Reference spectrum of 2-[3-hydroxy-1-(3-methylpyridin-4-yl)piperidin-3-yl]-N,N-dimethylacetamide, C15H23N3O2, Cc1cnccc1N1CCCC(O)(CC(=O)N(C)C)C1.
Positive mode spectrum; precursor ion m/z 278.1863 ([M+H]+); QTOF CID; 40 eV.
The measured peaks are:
HIGH (above 30% of base peak): 191.119 [C11H15N2O+] | MID (5-30%): 121.076 [C7H9N2+], 135.092 [C8H11N2+], 152.108 [C9H14NO+], 215.119 [C13H15N2O+] | LOW (below 5%): 72.045 [C3H6NO+], 94.066 [C6H8N+], 109.077 [C6H9N2+], 163.087 [C9H11N2O+], 163.124 [C10H15N2+], 187.088 [C11H11N2O+], 187.124 [C12H15N2+], 260.176 [C15H22N3O+]
